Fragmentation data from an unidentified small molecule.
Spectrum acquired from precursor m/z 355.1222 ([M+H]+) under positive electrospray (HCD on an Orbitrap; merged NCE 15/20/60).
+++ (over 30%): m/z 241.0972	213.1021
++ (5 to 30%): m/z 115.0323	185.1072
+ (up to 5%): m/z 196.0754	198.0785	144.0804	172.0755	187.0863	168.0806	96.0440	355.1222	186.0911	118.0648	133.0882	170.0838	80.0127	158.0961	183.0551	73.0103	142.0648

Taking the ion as [M+H]+, the neutral mass is 355.1222 - 1.0073 = 354.1149 Da.
Elemental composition C18H18N4O2S (-0.3 ppm, RDBE 12), picked from 46 formulas within 5 ppm.
The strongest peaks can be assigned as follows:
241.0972 C14H13N2O2+, loss of C4H6N2S
213.1021 C13H13N2O+, loss of C5H6N2OS
198.0785 C12H10N2O+, loss of C6H9N2OS
196.0754 C13H10NO+, loss of C5H9N3OS
187.0863 C11H11N2O+, loss of C7H8N2OS
185.1072 C12H13N2+, loss of C6H6N2O2S
115.0323 C4H7N2S+, loss of C14H12N2O2
Substructure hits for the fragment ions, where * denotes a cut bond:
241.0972 *C(=O)C(C)n1nc(-c2ccc(C)cc2)ccc1=O
213.1021 *C(C)n1nc(-c2ccc(C)cc2)ccc1=O
187.0863 *n1nc(-c2ccc(C)cc2)ccc1=O
115.0323 *Nc1ncc(C)s1
Identified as C(=O)(Nc1ncc(C)s1)C(C)n1nc(-c2ccc(C)cc2)ccc1=O (molecular formula C18H18N4O2S).
